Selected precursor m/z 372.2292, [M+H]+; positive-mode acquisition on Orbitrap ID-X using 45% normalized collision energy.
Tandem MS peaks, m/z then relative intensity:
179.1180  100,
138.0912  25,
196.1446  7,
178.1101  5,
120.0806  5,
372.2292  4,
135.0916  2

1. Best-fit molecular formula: C21H29N3O3
2. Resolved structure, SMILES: Cc1nc2c(n1CCO)CCC(NC(=O)Cc1cccc(OC(C)C)c1)C2
